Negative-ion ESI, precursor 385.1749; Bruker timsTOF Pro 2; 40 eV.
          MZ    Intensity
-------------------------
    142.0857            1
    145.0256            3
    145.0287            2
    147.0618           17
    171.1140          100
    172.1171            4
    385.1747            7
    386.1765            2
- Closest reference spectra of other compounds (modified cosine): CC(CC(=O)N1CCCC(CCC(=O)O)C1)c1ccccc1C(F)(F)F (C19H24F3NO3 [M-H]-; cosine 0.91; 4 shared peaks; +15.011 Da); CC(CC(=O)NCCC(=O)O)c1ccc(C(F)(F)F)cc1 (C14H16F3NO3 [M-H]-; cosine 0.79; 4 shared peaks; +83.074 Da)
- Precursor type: [M-H]-
- Empirical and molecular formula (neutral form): C19H25F3N2O3
- SMILES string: CC(CC(=O)N1CCC(N(C)CC(=O)O)CC1)c1ccccc1C(F)(F)F
